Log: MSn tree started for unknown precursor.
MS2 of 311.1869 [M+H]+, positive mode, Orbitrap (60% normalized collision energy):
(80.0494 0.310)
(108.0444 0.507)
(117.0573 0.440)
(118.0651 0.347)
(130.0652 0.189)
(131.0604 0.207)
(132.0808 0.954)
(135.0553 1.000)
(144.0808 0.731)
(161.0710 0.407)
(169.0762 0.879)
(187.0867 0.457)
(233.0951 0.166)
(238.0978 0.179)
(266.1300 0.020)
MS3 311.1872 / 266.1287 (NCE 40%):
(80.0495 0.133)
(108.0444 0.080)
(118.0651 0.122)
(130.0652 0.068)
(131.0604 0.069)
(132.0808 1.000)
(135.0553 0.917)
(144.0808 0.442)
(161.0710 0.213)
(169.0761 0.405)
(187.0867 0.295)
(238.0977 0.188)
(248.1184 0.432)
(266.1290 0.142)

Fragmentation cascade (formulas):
C18H23N4O+, minus C2H7N gives C16H16N3O+
Formula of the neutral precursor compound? C18H22N4O
Annotated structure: CN(C)C(=O)c1cccnc1N1CCC(c2ccccn2)CC1
